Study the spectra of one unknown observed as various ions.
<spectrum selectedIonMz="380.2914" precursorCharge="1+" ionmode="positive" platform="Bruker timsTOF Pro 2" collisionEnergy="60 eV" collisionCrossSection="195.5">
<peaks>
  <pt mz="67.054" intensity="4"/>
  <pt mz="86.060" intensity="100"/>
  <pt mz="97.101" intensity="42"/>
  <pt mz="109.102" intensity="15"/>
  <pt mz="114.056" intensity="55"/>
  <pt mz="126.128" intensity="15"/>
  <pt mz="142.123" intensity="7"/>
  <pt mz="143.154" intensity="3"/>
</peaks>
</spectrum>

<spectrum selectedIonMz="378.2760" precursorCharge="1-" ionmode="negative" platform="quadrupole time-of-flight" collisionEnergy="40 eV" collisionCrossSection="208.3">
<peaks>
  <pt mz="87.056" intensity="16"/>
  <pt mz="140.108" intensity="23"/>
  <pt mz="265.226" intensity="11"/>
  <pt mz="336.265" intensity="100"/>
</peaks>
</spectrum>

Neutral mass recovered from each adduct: 379.2841 from 380.2914 as [M+H]+, 379.2833 from 378.2760 as [M-H]-.
{"formula": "C21H37N3O3", "fragments": "from the [M-H]- precursor, 336.265 C19H34N3O2-; 265.226 C16H29N2O-; 140.108 C8H14NO-; 87.056 C3H7N2O-", "smiles": "CC(=O)N(C)CC(=O)NCC1CCC(CNC(=O)C2CCC(C)CC2)CC1"}
